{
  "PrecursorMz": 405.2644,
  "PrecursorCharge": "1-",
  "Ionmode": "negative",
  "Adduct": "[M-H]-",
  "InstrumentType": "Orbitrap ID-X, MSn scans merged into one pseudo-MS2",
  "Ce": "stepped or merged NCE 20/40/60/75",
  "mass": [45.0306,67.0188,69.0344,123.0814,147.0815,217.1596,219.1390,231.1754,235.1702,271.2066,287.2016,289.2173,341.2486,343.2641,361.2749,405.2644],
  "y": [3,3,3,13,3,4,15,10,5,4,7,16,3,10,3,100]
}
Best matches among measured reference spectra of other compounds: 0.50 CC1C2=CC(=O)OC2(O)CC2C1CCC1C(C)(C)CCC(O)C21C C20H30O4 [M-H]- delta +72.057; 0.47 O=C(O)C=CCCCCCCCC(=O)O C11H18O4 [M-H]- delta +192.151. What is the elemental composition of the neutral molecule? C24H38O5. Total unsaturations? 6. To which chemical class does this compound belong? Lipids and lipid-like molecules > Steroids and steroid derivatives. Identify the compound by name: 3alpha,12alpha-Dihydroxy-7-ketocholanic acid. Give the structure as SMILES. CC(CCC(=O)O)C1CCC2C3C(=O)CC4CC(O)CCC4(C)C3CC(O)C12C.
